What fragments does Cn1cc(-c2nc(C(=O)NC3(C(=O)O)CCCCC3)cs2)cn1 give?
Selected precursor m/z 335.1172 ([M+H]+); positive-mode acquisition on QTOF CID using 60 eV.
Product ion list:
strong (>30%): 120.0563 164.0285 192.0239
medium (5-30%): 132.0561 137.0176
weak (<5%): 81.0707 98.0972
